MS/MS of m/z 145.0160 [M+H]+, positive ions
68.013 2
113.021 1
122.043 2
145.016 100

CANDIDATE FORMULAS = C4H5N2O2P (-1.0 ppm), C5H5ClN2O (-2.2 ppm)
FORMULA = C5H5ClN2O
NAME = 3-CHLORO-5-METHOXYPYRIDAZINE
SMILES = COc1cnnc(Cl)c1
INSTRUMENT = Orbitrap ID-X
COLLISION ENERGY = NCE 20%
